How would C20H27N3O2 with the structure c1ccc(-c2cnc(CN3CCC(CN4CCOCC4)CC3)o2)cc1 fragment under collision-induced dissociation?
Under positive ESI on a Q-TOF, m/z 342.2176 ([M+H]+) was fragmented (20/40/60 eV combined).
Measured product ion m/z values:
- 30-100%: 103.055 158.061 255.151
- 5-30%: 110.097 112.113 342.219
- 0-5%: 77.039 105.034
